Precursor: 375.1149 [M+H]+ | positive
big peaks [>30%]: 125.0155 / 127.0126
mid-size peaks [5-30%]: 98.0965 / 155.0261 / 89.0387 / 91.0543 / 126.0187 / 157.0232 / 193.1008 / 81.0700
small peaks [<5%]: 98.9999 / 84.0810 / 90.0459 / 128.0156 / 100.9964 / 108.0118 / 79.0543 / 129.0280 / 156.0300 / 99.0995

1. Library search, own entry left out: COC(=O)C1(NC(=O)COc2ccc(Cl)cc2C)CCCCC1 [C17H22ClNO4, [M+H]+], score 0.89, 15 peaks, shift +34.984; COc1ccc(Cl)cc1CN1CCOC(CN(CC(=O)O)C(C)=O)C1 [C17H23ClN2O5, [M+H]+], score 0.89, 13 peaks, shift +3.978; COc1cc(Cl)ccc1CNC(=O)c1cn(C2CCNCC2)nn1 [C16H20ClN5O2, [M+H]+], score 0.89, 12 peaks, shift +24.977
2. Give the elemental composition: C16H23ClN2O4S
3. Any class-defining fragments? 125.0155 = chlorobenzyl; 91.0543 = benzyl/tropylium; 84.0810 = tetrahydropyridinium (piperidine type)
4. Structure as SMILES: COc1ccc(Cl)cc1CC(=O)N1CCCCC1CNS(C)(=O)=O
5. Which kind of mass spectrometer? Bruker timsTOF Pro 2
6. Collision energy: 60 eV
7. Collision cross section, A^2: 181.1
